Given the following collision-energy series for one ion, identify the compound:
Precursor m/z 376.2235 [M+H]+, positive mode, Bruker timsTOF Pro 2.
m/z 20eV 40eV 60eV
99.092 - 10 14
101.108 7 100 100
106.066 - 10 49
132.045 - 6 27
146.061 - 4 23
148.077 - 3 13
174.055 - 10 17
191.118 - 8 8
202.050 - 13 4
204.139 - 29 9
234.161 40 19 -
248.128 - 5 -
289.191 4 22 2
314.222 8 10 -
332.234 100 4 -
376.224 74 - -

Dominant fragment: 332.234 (C19H30N3O2+) at low energy, 101.108 (C5H13N2+) at high energy.
- Annotated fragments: 332.234 C19H30N3O2+, 314.222 C19H28N3O+, 289.191 C17H25N2O2+, 234.161 C13H20N3O+, 204.139 C13H18NO+, 202.050 C11H8NO3+, 174.055 C10H8NO2+, 148.077 C9H10NO+
- Formula: C20H29N3O4
- Structure, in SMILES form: CN1CCN(C(=O)Cc2cccc(NC(=O)C(C(=O)O)C(C)(C)C)c2)CC1
- Name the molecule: 3,3-dimethyl-2-({3-[2-(4-methylpiperazin-1-yl)-2-oxoethyl]phenyl}carbamoyl)butanoic acid
